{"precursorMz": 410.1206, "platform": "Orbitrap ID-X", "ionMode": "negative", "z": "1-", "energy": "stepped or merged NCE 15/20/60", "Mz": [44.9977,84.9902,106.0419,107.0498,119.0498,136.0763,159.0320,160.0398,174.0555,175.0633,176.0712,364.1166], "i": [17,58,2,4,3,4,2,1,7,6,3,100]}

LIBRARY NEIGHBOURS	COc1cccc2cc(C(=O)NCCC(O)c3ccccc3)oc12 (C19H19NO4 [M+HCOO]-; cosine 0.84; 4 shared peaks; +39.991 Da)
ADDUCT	[M+HCOO]-
CANDIDATE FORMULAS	C25H16FNO (+2.2 ppm), C18H24NO3PS (+2.6 ppm), C19H18F3NO3 (-4.1 ppm), C15H24ClNO7 (-4.7 ppm); 48 CHNOPSFCl formulas within 5 ppm
FORMULA	C19H18F3NO3
FRAGMENTS	364.1166 C19H17F3NO3-, 174.0555 C10H8NO2-, 84.9902 CF3O-
GROUPS	amide; phenol; benzene ring; trifluoromethyl
SMILES	c1ccc(C2CC2C(=O)N(C)Cc2cccc(O)c2)c(OC(F)(F)F)c1
